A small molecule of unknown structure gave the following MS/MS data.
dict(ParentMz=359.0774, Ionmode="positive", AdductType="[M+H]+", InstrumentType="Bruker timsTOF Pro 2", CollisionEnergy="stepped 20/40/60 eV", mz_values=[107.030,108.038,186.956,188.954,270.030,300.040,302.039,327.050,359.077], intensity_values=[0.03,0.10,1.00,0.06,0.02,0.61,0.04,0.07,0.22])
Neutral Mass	358.0692
Precursor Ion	C15H21BrFN2O2+
Fragments	327.050 C14H17BrFN2O+; 300.040 C13H16BrFNO+; 186.956 C7H5BrF+; 108.038 C7H5F+; 107.030 C7H4F+
Neutral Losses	CH4O (methanol) to 327.050
Formula	C15H20BrFN2O2
Rdbe	6
Groups	amide, methoxy, tertiary amine, benzene ring, pyrrolidine, aryl fluoride, aryl bromide
Smiles	CNC(=O)C1(COC)CCCN1Cc1ccc(F)c(Br)c1
